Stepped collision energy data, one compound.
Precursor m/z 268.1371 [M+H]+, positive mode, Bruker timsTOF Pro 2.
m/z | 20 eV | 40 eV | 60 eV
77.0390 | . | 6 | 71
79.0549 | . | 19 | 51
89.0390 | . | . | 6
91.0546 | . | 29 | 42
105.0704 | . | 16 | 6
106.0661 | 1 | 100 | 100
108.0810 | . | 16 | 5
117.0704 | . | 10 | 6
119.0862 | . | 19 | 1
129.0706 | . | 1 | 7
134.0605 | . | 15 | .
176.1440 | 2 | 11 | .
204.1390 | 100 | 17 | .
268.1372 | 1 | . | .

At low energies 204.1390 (C13H18NO+) dominates the spectrum; 106.0661 (C7H8N+) does so at high energies.
{"fragments": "204.1390 C13H18NO+, 176.1440 C12H18N+, 134.0605 C8H8NO+, 108.0810 C7H10N+, 106.0661 C7H8N+, 91.0546 C7H7+, 79.0549 C6H7+, 77.0390 C6H5+", "formula": "C14H21NO2S", "smiles": "CCC(CC)C(=O)Nc1cccc(CS(C)=O)c1"}
